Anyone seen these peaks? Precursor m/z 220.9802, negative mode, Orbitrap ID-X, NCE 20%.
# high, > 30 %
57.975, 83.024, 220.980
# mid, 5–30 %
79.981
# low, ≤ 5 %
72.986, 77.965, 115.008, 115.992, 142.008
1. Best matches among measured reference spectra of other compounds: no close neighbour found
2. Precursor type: [M-H]-
3. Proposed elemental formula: C4H6N4O3S2
4. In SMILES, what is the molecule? CC(=O)Nc1nnc(S(N)(=O)=O)s1
5. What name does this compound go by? acetazolamide
